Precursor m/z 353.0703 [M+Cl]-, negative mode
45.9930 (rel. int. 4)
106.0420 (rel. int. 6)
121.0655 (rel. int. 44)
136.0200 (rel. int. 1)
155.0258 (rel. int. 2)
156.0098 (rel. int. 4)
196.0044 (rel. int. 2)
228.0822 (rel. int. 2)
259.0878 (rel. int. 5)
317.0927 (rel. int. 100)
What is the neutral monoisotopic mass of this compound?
318.1016
What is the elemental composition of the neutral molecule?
C16H15FN2O4
Ion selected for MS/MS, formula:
C16H15ClFN2O4-
Key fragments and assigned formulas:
259.0878 C14H12FN2O2-; 121.0655 C8H9O-; 45.9930 NO2-
Unsaturation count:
10
Give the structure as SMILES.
C(Oc1ccc(CC)cc1)C(=O)Nc1ccc(F)c([N+](=O)[O-])c1
Which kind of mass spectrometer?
Orbitrap ID-X
CE:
stepped or merged NCE 15/20/60
